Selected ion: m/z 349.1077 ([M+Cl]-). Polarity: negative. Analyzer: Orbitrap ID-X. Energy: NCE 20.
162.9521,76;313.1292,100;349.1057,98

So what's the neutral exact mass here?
314.1379
What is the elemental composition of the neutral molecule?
C16H18N4O3
Main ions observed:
313.1292 C16H17N4O3-
Anyone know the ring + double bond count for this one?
10
Identify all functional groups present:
amide; furan; pyrazole
SMILES:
Cc1noc(C)c1CC(=O)NCCn1cc(-c2ccoc2)cn1
